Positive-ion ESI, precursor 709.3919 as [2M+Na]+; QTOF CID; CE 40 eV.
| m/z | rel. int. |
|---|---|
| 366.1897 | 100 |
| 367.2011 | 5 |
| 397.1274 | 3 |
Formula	C18H25N5O2
Fragments	366.1897 C18H25N5NaO2+
